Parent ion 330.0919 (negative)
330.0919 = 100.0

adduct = [M-H]-
neutral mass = 331.0991
formula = C16H17N3O3S
instrument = Orbitrap ID-X
collision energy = 20% (normalized)
